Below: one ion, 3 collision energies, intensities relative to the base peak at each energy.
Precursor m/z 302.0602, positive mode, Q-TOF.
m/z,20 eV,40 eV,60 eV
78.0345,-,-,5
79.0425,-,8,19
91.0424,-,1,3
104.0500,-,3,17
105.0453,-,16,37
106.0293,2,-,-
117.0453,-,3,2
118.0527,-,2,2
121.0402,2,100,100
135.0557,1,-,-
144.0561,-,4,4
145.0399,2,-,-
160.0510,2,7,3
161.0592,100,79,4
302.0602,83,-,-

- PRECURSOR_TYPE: [M+H]+
- Formula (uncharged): C14H11N3O3S
- Molecular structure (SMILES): O=S(=O)(Nc1cc(-c2cccnc2)on1)c1ccccc1
- What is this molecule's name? N-[5-(pyridin-3-yl)-1,2-oxazol-3-yl]benzenesulfonamide
